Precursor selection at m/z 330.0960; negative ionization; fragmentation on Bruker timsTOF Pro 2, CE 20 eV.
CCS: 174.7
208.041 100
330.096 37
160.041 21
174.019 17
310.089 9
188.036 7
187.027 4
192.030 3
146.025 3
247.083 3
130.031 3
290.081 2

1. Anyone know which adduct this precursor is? [M-H]-
2. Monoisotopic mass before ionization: 331.1031
3. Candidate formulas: C15H16F3NO4 (+0.4 ppm), C9H18FN3O9 (+1.7 ppm), C12H16F2N5O2P (+7.0 ppm); 64 CHNOPSFCl formulas within 10 ppm
4. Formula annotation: C15H16F3NO4
5. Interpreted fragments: 310.089 C15H14F2NO4-, 208.041 C10H7FNO3-, 188.036 C10H6NO3-, 174.019 C9H4NO3-, 160.041 C9H6NO2-
6. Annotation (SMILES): COC(=O)c1ccc(NC(=O)C2CCC2)c(OCC(F)(F)F)c1
7. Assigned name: methyl 4-cyclobutaneamido-3-(2,2,2-trifluoroethoxy)benzoate
